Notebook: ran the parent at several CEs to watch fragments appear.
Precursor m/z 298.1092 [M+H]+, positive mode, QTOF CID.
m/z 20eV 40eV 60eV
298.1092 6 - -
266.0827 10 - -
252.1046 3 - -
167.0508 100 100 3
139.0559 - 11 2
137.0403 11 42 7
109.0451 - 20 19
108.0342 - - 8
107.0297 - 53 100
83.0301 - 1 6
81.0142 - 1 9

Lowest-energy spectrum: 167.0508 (C9H8FO2+) on top. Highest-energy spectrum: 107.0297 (C7H4F+) on top.
fragments: 167.0508 C9H8FO2+; 139.0559 C8H8FO+; 137.0403 C8H6FO+; 109.0451 C7H6F+; 107.0297 C7H4F+
formula: C14H16FNO5
smiles: C(OC)c1cc(C(=O)N2CCOC(C(=O)O)C2)ccc1F
name: 4-[4-fluoro-3-(methoxymethyl)benzoyl]morpholine-2-carboxylic acid
